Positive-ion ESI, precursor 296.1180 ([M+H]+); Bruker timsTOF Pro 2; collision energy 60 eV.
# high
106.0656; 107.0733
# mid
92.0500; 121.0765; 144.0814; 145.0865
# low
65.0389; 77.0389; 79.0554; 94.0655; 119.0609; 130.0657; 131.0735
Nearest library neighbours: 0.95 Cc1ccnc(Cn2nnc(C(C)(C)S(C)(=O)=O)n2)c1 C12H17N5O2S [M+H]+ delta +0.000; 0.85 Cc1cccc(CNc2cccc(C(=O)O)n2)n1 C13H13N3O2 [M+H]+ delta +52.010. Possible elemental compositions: C20H13N3 (-0.8 ppm), C12H17N5O2S (+1.4 ppm), C9H19Cl2N7 (+9.6 ppm); 29 CHNOPSFCl formulas within 10 ppm. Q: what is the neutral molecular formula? C12H17N5O2S. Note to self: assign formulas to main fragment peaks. 107.0733 C7H9N+, 106.0656 C7H8N+, 94.0655 C6H8N+, 92.0500 C6H6N+. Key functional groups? sulfone; pyridine. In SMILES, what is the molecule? Cc1cccnc1Cn1nnc(C(C)(C)S(C)(=O)=O)n1.
